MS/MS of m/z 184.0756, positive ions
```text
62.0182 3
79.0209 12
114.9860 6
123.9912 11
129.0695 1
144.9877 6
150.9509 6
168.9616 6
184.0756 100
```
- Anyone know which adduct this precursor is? [M+H-H2O]+
- Computed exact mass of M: 201.0790
- Which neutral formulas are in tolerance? C12H11NO2 (-0.4 ppm), C4H13ClFN5O (-1.9 ppm), C7H12ClN5 (+3.8 ppm), C5H11N7S (-3.9 ppm)
- Based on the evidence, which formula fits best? C12H11NO2
- Suggested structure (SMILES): Cn1ccc(C(=O)O)c1-c1ccccc1
- Instrument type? Orbitrap ID-X
- Energy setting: NCE 20
